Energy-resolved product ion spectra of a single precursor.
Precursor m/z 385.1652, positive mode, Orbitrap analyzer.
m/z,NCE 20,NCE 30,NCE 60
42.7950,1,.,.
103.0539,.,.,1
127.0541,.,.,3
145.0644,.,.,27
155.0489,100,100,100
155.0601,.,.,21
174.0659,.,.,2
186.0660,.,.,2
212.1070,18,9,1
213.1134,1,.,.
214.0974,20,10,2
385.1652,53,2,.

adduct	[M+H]+
formula	C23H20N4O2
smiles	O=C(NCCCn1nc(-c2ccncc2)ccc1=O)c1ccc2ccccc2c1
